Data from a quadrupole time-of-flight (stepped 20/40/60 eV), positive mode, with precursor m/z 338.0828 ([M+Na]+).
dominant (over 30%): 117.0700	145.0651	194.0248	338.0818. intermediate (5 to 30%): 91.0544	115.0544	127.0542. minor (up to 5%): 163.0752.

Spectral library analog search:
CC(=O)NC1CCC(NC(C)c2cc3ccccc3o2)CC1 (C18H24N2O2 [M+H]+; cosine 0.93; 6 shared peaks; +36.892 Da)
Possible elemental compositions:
C17H17NO3S (+2.1 ppm), C8H18ClN5O6 (-3.1 ppm), C9H13F4N5O3 (-5.9 ppm), C11H22ClNO5S (+9.1 ppm), C14H19Cl2N3O (+9.7 ppm); 50 CHNOPSFCl formulas within 10 ppm
Which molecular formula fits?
C17H17NO3S
Parent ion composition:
C17H17NNaO3S+
Assign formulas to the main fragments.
194.0248 C7H9NNaO2S+, 145.0651 C10H9O+, 117.0700 C9H9+, 115.0544 C9H7+, 91.0544 C7H7+
Which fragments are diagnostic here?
91.0544 = benzyl/tropylium
Degrees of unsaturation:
10
Canonical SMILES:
CC(NS(=O)(=O)Cc1ccccc1)c1cc2ccccc2o1
